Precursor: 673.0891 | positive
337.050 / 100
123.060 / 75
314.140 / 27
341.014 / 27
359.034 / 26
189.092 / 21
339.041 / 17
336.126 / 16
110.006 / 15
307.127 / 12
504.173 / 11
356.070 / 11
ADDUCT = [2M+H]+
FORMULA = C15H13FN2O2S2
SMILES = CC(c1ccccc1F)S(=O)Cc1noc(-c2ccsc2)n1
NAME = 3-{[1-(2-fluorophenyl)ethanesulfinyl]methyl}-5-(thiophen-3-yl)-1,2,4-oxadiazole
INSTRUMENT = Bruker timsTOF Pro 2
COLLISION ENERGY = 20/40/60 eV combined
CCS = 237.5
